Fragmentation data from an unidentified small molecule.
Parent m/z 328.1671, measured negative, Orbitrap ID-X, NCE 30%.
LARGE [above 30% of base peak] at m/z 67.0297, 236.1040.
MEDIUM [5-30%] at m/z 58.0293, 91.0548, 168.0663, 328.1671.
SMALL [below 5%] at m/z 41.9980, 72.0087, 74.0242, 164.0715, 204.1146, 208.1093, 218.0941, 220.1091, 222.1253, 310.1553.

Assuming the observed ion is [M-H]-, M is 328.1671 + 1.0073 = 329.1744 Da.
For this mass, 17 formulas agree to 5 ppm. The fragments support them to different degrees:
C18H23N3O3 +1.3 ppm, 100%
C13H26F3N3OS -1.5 ppm, 89%
C16H25F2N3S +2.0 ppm, 87%
C15H24FN3O4 -2.2 ppm, 99%
Annotation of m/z 310.1553 as C18H20N3O2- requires C18H23N3O3; C15H24FN3O4 cannot supply it.
Scoring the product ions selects C18H23N3O3 (mass error +1.3 ppm, RDBE 9).
Can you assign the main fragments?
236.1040 C11H14N3O3-, loss of toluene (C7H8)
168.0663 C8H10NO3-, loss of C10H12N2
91.0548 C7H7-, loss of C11H15N3O3
67.0297 C3H3N2-, loss of C15H19NO3
58.0293 C2H4NO-, loss of C16H18N2O2
Candidate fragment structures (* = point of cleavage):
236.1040 *OCC(=O)NC1CC(Cn2ccnc2)CC1O
91.0548 *Cc1ccccc1
67.0297 *n1ccnc1
58.0293 *CC(=O)N*
The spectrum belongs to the C18H23N3O3 compound O=C(COCc1ccccc1)NC1CC(Cn2ccnc2)CC1O.
